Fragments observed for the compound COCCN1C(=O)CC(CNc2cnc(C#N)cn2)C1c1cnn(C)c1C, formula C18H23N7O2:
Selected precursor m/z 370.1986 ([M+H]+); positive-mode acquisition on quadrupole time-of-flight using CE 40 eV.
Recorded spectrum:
major, > 30 %: 163.087, 154.087, 147.092, 142.087, 135.092, 110.060
moderate, 5–30 %: 238.155, 218.130, 206.129, 190.134, 175.087, 149.108, 124.076, 112.076, 109.077, 96.045
CCS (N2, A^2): 191.9
